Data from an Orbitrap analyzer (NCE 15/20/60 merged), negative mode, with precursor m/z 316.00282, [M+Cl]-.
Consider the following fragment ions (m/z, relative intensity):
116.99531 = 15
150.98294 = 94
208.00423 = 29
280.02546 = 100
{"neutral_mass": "281.0333", "formula": "C10H10F3NO3S", "smiles": "C(CN(C)C(=O)c1ccsc1C(F)(F)F)C(=O)O"}
